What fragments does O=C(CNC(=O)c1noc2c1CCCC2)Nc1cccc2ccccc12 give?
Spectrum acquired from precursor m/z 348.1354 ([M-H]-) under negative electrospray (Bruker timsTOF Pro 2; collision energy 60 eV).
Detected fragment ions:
- +++, above 30% of base peak: 122.061
- ++, 5-30%: 66.034,120.046,94.030
CCS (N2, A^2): 193.5
